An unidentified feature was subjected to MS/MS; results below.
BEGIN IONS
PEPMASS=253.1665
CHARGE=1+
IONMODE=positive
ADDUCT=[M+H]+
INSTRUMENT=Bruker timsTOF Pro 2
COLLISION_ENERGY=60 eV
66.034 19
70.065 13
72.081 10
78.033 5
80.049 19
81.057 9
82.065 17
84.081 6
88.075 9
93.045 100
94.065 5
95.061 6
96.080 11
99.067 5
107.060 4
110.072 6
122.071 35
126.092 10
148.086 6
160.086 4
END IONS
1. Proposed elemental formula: C12H20N4O2
2. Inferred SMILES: Cc1ccnc(NCC2(CO)COCCN2C)n1
